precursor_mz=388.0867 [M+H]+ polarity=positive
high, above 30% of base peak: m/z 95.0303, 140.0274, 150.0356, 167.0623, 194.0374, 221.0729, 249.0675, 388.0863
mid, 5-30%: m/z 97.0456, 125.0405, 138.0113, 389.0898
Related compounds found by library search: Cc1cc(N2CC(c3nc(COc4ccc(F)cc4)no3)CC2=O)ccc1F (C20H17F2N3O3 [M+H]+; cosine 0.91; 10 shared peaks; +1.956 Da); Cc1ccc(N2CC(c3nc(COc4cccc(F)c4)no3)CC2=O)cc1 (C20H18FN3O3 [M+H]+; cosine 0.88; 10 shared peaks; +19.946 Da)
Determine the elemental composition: C19H15ClFN3O3
Annotate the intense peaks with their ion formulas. 125.0405 C7H6FO+; 97.0456 C6H6F+; 95.0303 C6H4F+
SMILES: O=C1CC(c2nc(COc3cccc(F)c3)no2)CN1c1ccc(Cl)cc1
Instrument: Bruker timsTOF Pro 2
CE: 20/40/60 eV combined
CCS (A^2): 182.4
